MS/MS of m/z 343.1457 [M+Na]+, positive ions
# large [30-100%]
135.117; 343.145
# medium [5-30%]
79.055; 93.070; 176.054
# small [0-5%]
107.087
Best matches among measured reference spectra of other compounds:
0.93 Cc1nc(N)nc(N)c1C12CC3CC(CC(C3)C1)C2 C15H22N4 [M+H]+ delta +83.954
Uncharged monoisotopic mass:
320.1558
Possible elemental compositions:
C11H23F3N2O5 (+1.8 ppm), C17H24N2O2S (+2.0 ppm), C9H20F4N6O2 (-6.0 ppm), C15H23F3N2S (+9.6 ppm); 34 CHNOPSFCl formulas within 10 ppm
Which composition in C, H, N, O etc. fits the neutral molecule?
C17H24N2O2S
Fragmentation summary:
135.117 C10H15+; 107.087 C8H11+; 93.070 C7H9+; 79.055 C6H7+
What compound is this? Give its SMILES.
n1oc(C)cc1NC(=O)C(C)SC12CC3CC(CC(C3)C1)C2
Instrument:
Bruker timsTOF Pro 2
Which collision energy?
40 eV
CCS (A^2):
190.4
